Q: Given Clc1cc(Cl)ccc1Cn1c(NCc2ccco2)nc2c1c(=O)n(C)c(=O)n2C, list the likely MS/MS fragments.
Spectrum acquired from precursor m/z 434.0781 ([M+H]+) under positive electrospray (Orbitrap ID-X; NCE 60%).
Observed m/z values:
53.038  0.09; 81.033  0.93; 152.045  0.04; 158.976  1.00; 172.956  0.03; 194.067  0.11; 220.083  0.03
